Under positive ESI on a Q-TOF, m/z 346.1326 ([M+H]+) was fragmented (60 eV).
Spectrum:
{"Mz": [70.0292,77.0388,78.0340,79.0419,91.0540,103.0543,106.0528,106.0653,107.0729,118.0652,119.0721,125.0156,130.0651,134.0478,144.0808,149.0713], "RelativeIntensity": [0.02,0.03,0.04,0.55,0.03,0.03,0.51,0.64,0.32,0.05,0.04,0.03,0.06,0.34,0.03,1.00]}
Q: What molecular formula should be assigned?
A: C18H20ClN3O2
Q: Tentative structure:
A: CC(NC(=O)N1CCOC(c2ccccc2Cl)C1)c1cccnc1
